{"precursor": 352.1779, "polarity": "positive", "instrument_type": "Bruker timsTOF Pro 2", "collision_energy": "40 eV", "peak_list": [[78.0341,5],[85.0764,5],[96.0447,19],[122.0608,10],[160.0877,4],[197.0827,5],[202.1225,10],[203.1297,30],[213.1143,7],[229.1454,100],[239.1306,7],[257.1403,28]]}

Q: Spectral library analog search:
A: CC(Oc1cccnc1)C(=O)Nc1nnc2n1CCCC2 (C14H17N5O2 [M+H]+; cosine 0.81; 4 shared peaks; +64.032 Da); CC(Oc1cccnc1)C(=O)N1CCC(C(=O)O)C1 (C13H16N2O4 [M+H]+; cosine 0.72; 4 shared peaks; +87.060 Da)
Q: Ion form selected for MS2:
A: [M+H]+
Q: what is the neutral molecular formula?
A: C19H21N5O2
Q: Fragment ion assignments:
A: 257.1403 C14H17N4O+; 239.1306 C14H15N4+; 229.1454 C13H17N4+; 213.1143 C12H13N4+; 203.1297 C11H15N4+; 197.0827 C11H9N4+; 122.0608 C7H8NO+; 96.0447 C5H6NO+
Q: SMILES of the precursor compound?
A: c1cncc(OC(C)C(=O)Nc2ccccc2-c2nc(C(C)C)n[nH]2)c1
Q: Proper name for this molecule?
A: N-{2-[3-(propan-2-yl)-1H-1,2,4-triazol-5-yl]phenyl}-2-(pyridin-3-yloxy)propanamide
